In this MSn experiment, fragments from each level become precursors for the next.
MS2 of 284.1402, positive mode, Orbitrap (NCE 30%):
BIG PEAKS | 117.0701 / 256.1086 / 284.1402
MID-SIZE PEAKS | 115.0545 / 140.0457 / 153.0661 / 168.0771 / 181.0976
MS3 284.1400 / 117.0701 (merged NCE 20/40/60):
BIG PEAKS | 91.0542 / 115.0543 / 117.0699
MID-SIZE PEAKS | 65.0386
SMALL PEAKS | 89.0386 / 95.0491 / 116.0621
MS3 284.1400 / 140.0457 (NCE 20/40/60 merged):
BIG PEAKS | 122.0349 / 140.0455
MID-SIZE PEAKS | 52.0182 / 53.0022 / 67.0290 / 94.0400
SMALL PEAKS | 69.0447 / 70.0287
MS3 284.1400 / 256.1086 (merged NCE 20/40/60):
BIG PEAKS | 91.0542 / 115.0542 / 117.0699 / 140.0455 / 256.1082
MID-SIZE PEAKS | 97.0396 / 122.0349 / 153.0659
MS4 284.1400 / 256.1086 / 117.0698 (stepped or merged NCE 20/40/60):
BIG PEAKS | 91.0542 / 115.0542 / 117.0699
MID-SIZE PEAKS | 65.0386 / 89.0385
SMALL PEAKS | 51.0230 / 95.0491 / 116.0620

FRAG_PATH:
C16H18N3O2+, minus C7H9N3O2 gives C9H9+
C16H18N3O2+, minus C11H12 gives C5H6N3O2+
C16H18N3O2+, minus C2H4 gives C14H14N3O2+, minus C5H5N3O2 gives C9H9+
Ionization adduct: [M+H]+. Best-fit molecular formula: C16H17N3O2. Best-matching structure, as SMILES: CCOC(=O)c1cnc(NC2(c3ccccc3)CC2)nc1.
